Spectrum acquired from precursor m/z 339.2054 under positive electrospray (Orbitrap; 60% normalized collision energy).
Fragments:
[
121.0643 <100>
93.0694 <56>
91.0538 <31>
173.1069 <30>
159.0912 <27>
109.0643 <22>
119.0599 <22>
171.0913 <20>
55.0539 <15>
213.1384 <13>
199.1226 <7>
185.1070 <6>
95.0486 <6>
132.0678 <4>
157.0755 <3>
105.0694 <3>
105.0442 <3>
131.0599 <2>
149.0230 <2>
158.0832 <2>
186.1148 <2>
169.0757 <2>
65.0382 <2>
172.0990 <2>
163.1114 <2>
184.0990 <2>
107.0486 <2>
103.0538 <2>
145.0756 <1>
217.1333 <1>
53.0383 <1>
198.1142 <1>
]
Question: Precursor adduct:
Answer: [M+H]+
Question: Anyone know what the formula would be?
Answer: C21H26N2O2
Question: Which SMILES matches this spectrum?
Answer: CCC(O)c1nc2ccccc2n1CCCCOc1ccc(C)cc1
